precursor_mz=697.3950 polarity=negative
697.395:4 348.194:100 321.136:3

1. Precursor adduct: [2M-H]-
2. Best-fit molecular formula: C18H27N3O4
3. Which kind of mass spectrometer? Bruker timsTOF Pro 2
4. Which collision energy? 20 eV
5. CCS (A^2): 257.0
